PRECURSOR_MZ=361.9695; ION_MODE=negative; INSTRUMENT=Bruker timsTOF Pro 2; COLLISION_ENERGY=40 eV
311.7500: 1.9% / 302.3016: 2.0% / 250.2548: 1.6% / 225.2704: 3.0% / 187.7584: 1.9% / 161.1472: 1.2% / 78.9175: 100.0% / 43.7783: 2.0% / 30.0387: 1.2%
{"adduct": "[M-H]-", "formula": "C12H14BrNO5S", "diagnostic_ions": "78.9175 = bromide", "smiles": "CCOC1CN(S(=O)(=O)c2ccc(C(=O)O)c(Br)c2)C1", "name": "2-bromo-4-[(3-ethoxyazetidin-1-yl)sulfonyl]benzoic acid"}
